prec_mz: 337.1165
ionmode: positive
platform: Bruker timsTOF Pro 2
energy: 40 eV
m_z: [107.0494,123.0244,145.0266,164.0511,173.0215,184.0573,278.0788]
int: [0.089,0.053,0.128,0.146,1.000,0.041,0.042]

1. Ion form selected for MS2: [M+H]+
2. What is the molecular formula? C17H15F3N2O2
3. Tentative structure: CNC(=O)Cc1ccc(NC(=O)c2ccc(C(F)(F)F)cc2)cc1
